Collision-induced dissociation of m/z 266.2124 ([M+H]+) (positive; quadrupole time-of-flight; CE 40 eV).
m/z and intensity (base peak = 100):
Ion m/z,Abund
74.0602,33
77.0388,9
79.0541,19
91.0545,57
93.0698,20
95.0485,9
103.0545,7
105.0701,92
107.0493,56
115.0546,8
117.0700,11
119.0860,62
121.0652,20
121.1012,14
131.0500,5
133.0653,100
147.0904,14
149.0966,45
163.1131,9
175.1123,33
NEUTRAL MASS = 265.2042
PRECURSOR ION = C16H28NO2+
FRAGMENTS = 175.1123 C12H15O+; 149.0966 C10H13O+; 133.0653 C9H9O+; 119.0860 C9H11+; 107.0493 C7H7O+; 105.0701 C8H9+; 91.0545 C7H7+; 74.0602 C3H8NO+
DIAGNOSTIC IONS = 91.0545 = benzyl/tropylium
FORMULA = C16H27NO2
RDBE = 4
GROUPS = alcohol; secondary amine; benzene ring
SMILES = CC(C)c1ccc(OCC(O)CNC(C)(C)C)cc1
NAME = 1-(tert-butylamino)-3-[4-(propan-2-yl)phenoxy]propan-2-ol
